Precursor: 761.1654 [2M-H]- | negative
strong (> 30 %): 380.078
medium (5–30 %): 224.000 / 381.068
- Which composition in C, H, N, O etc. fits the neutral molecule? C15H18F3NO5S
- Rings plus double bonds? 6
- Annotated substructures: carboxylic acid; sulfonamide; benzene ring; trifluoromethyl
- Predicted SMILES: O=C(O)C(CNS(=O)(=O)c1cccc(C(F)(F)F)c1)C1CCOCC1
- Instrument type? Bruker timsTOF Pro 2
- Energy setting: 40 eV
- CCS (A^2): 255.7
